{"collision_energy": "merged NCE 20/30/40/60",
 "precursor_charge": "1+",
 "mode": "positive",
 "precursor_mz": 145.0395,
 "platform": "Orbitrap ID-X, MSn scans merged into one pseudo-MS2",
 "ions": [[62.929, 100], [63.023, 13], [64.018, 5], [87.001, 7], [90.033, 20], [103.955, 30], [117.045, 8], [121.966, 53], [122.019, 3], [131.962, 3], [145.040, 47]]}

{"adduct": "[M+H-H2O]+", "formula": "C8H6N2O2", "fragments": "117.045 C7H5N2+", "neutral_losses": "CO (carbon monoxide) to 117.045", "groups": "carboxylic acid, benzene ring, pyrazole", "smiles": "O=C(O)c1n[nH]c2ccccc12", "name": "Indazole-3-carboxylic acid"}
